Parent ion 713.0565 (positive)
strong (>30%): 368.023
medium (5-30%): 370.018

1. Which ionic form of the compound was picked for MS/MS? [2M+Na]+
2. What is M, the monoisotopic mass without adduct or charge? 345.0339
3. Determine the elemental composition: C16H12ClN3O2S
4. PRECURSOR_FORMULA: C32H24Cl2N6NaO4S2+
5. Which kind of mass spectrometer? Bruker timsTOF Pro 2
6. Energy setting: stepped 20/40/60 eV
7. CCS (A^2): 264.9
